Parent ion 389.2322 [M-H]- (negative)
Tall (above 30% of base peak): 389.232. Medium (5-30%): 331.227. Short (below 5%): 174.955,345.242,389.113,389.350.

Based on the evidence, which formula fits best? C23H34O5. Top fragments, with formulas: 331.227 C21H31O3-. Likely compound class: Benzene and substituted derivatives / Phenoxyacetic acid derivatives. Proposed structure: CCCCCC(O)CCC1C(O)CC2Cc3c(cccc3OCC(=O)O)CC21. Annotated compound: Treprostinil. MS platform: Orbitrap ID-X. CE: 20% (normalized).
